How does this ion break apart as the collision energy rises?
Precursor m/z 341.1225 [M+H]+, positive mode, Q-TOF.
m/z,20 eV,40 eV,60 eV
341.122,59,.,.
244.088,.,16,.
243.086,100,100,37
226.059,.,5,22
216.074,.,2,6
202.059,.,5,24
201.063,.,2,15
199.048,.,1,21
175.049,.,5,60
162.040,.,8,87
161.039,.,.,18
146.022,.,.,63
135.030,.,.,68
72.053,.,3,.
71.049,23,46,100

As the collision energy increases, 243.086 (C10H10F3N4+) gives way to 71.049 (C4H7O+) as the dominant ion.
Formula: C15H15F3N4O2
Smiles: Cc1cc(NC(=O)C2CCCO2)n(-c2ccc(C(F)(F)F)cn2)n1
Name: N-{3-methyl-1-[5-(trifluoromethyl)pyridin-2-yl]-1H-pyrazol-5-yl}oxolane-2-carboxamide
